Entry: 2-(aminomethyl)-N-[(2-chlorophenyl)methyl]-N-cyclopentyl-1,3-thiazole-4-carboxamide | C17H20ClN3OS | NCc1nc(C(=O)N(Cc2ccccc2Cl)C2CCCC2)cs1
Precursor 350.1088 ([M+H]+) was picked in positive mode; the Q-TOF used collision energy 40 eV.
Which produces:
{111.986, 182} C4H2NOS+
{125.016, 1000} C7H6Cl+
{126.001, 48} C5H4NOS+
{141.012, 66} C5H5N2OS+
{229.043, 79} C12H9N2OS+
